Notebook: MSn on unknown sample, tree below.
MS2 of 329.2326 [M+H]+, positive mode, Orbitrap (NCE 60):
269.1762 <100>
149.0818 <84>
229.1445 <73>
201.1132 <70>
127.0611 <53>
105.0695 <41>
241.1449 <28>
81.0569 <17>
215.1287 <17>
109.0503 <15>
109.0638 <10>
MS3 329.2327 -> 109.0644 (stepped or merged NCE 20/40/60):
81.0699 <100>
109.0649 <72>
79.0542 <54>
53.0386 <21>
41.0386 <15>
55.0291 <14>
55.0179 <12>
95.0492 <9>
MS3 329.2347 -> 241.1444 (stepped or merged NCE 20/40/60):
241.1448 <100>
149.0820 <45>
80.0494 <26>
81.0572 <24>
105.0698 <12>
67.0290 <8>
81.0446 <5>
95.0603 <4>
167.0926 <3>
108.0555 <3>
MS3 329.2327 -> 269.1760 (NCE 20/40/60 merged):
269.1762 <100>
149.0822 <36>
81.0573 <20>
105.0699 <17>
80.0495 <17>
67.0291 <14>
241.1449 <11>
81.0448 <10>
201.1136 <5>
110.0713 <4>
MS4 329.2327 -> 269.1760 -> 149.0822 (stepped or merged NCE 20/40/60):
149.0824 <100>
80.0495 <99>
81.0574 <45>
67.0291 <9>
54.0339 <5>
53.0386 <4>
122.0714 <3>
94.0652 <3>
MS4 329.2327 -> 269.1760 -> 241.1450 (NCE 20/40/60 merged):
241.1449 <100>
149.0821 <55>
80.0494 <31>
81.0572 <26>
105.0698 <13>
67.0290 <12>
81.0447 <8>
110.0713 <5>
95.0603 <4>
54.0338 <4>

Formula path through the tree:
C19H29N4O+ -(C12H20N4)-> C7H9O+
C19H29N4O+ -(C5H12O)-> C14H17N4+
C19H29N4O+ -(C3H8O)-> C16H21N4+ -(C9H12)-> C7H9N4+
C19H29N4O+ -(C3H8O)-> C16H21N4+ -(C2H4)-> C14H17N4+
{"formula": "C19H28N4O", "smiles": "CCn1c(Cc2ccccc2C)nnc1N1CCCC(C)(OC)C1"}
